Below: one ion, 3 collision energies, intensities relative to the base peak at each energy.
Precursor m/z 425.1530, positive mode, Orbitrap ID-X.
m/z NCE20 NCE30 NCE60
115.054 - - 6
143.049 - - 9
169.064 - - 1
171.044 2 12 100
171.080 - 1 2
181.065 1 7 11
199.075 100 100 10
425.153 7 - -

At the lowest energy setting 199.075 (C13H11O2+) is the base peak; at the highest, 171.044 (C11H7O2+) is.
1. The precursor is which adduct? [M+H]+
2. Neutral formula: C23H24N2O4S
3. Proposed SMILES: CCOc1ccc2ccccc2c1C(=O)Nc1ccc(N2CCCCS2(=O)=O)cc1
